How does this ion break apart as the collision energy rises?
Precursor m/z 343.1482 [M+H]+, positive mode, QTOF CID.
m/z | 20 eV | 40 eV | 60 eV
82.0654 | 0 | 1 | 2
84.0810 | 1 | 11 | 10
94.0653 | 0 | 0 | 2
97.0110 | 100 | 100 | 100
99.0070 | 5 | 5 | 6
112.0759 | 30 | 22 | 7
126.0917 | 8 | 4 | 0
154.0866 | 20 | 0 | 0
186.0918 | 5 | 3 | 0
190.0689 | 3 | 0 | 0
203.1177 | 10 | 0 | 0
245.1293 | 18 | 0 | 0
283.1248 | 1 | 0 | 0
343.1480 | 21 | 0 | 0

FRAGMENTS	245.1293 C14H17N2O2+, 154.0866 C8H12NO2+, 112.0759 C6H10NO+, 97.0110 C5H5S+, 84.0810 C5H10N+
FORMULA	C19H22N2O2S
NAME	1-acetyl-N-phenyl-N-[(thiophen-3-yl)methyl]piperidine-4-carboxamide
SMILES	CC(=O)N1CCC(C(=O)N(Cc2ccsc2)c2ccccc2)CC1
